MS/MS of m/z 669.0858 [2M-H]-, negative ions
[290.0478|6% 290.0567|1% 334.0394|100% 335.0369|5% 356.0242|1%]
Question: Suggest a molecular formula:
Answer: C15H13NO6S
Question: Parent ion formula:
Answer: C30H25N2O12S2-
Question: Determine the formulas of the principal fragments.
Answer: 334.0394 C15H12NO6S-; 290.0478 C14H12NO4S-
Question: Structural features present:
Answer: carboxylic acid, aniline nitrogen, sulfonamide, benzene ring
Question: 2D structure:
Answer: O=C(O)c1cc(S(=O)(=O)Nc2ccccc2)cc2c1OCCO2
Question: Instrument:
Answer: Bruker timsTOF Pro 2
Question: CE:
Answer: 20 eV
Question: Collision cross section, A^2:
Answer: 232.3
